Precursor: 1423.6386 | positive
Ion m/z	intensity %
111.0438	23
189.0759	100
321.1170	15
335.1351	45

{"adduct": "[M+H]+", "neutral_mass": "1422.6303", "formula": "C66H102O33", "fragments": "189.0759 C8H13O5+", "class": "Terpene glycosides", "np_class": "Terpenoids > Triterpenoids > Oleanane triterpenoids", "smiles": "CC(=O)OC1C(C)OC(OC(=O)C23CCC(C)(C)CC2C2=CCC4C5(C)CCC(OC6OC(C(=O)O)C(O)C(O)C6OC6OC(CO)C(O)C(O)C6O)C(C)(C=O)C5CCC4(C)C2(C)CC3O)C(OC2OC(C)C(OC3OCC(O)C(O)C3O)C(O)C2O)C1OC1OC(CO)C(O)C1O", "main_genus": "Gypsophila", "instrument": "Orbitrap ID-X", "collision_energy": "NCE 15"}
